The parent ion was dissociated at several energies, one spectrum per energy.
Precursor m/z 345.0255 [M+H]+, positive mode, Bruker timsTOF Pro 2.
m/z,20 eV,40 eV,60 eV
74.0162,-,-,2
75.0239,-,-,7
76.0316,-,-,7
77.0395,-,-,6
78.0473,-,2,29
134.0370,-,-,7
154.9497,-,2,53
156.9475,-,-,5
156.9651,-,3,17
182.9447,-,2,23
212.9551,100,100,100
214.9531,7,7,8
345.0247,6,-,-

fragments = 212.9551 C8H6BrO2+; 156.9651 C6H6Br+; 154.9497 C6H4Br+
formula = C13H14BrFN2O3
smiles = C1C(F)CC(C(N)=O)N1Cc1cc2c(cc1Br)OCO2
